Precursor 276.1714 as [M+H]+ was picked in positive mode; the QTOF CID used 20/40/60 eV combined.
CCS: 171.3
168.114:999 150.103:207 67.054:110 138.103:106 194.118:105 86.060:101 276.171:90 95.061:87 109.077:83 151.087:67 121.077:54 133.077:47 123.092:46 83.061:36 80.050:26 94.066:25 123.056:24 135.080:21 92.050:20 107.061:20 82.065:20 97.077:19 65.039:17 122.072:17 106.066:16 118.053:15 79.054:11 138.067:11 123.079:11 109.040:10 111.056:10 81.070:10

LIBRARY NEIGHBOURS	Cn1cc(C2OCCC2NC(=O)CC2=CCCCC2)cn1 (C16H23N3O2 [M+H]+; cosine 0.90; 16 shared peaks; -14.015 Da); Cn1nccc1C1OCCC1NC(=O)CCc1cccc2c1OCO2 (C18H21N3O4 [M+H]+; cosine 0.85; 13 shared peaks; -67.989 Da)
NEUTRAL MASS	275.1634
CANDIDATE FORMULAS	C8H21N9S (+0.2 ppm), C15H21N3O2 (+2.7 ppm), C14H26ClNO2 (-3.9 ppm), C10H21F4N3O (+7.4 ppm), C12H25N3O2S (-9.5 ppm); 9 CHNOPSFCl formulas within 10 ppm
FORMULA	C15H21N3O2
FRAGMENTS	194.118 C11H16NO2+, 168.114 C8H14N3O+, 150.103 C8H12N3+, 138.103 C7H12N3+, 67.054 C5H7+
GROUPS	amide, pyrazole
SMILES	Cn1cc(C2OCCC2NC(=O)CC2C=CCC2)cn1
